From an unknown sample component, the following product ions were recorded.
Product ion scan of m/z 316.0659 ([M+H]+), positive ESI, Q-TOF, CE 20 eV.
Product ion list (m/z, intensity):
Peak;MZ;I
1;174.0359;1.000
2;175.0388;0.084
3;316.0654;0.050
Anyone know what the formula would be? C16H11ClFN3O
Putative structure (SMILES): CN(C(=O)c1cc(F)cc2cccnc12)c1ccc(Cl)cn1
Compound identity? N-(5-chloropyridin-2-yl)-6-fluoro-N-methylquinoline-8-carboxamide
